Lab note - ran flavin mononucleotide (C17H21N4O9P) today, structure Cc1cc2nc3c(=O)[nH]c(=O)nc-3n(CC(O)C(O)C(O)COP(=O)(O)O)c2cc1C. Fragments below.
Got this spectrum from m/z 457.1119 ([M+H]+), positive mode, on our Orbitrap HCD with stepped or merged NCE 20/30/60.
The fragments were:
productMz = np.array([81.0332, 98.9840, 172.0869, 216.0768, 243.0873, 359.1345, 439.1013, 457.1120])
I = np.array([44, 47, 99, 56, 100, 59, 54, 38])
